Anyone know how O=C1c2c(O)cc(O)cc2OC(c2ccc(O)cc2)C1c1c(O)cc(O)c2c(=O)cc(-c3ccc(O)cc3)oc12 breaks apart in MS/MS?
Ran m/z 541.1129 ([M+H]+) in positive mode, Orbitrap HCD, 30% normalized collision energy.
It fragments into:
above 30% of base peak: 415.082. 5-30%: 387.086, 389.103, 541.111.
